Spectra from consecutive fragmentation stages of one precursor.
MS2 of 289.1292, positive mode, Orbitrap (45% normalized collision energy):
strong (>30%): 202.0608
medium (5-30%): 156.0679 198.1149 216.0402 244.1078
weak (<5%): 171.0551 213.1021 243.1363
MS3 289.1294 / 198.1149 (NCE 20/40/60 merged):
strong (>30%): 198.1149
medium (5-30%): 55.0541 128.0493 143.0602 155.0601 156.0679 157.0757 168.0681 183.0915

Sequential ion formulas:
C14H17N4O3+, minus CH3N2O3 gives C13H14N2+
- What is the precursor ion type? [M+H]+
- What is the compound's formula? C14H16N4O3
- Resolved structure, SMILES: CC(C)(CNc1ccnc2c([N+](=O)[O-])cccc12)C(N)=O
